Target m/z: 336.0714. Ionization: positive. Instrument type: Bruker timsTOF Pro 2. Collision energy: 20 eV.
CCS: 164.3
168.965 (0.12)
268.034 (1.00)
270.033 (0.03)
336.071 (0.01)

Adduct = [M+H]+
Neutral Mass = 335.0633
Formula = C15H18BrN3O
Rdbe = 8
Name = N-[(2-bromophenyl)methyl]-N-[2-(1H-imidazol-1-yl)ethyl]propanamide
Smiles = C(C)C(=O)N(CCn1ccnc1)Cc1ccccc1Br
